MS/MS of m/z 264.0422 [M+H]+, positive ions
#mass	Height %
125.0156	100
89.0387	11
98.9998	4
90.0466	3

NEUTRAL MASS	263.0349
FORMULA	C13H10ClNO3
FRAGMENTS	125.0156 C7H6Cl+, 89.0387 C7H5+
SMILES	O=C(O)c1ccc(=O)n(Cc2ccccc2Cl)c1
INSTRUMENT	Orbitrap ID-X
COLLISION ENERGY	60% (normalized)
